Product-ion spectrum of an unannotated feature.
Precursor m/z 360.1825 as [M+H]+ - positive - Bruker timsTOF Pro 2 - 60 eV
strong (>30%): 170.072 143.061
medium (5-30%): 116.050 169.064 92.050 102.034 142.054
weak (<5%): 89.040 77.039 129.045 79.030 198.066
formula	C21H21N5O
smiles	c1cccc(C2CN(C(=O)c3cccc(Nc4cnccn4)c3)CC2N)c1
name	N-{3-[(3S,4R)-3-amino-4-phenylpyrrolidine-1-carbonyl]phenyl}pyrazin-2-amine
